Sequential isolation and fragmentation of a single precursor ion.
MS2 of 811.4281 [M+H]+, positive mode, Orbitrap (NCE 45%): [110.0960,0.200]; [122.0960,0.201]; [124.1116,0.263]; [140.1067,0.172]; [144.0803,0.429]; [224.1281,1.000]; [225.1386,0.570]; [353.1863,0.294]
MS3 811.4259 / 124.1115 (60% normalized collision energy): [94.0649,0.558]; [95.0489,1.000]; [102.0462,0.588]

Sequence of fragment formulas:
C46H59N4O9+, minus C38H45N3O9 gives C8H14N+
Q: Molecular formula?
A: C46H58N4O9
Q: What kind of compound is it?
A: Vinca alkaloids
Q: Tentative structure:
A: c12cc(C3(C(=O)OC)CC4CN(CCc5c3[nH]c3ccccc53)CC(O)(CC)C4)c(OC)cc1N(C)C1C(O)(C(=O)OC)C(OC(C)=O)C3(CC)C=CCN4CCC21C43
Q: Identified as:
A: vinblastine
Q: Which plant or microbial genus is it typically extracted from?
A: Catharanthus
